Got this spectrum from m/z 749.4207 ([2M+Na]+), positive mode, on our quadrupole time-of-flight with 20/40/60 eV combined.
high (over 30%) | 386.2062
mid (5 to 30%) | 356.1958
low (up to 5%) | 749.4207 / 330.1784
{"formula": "C19H29N3O4", "smiles": "CC1Cc2c(C(=O)N(CC3CCOCC3)C3COC3)nn(C)c2C(C)O1"}
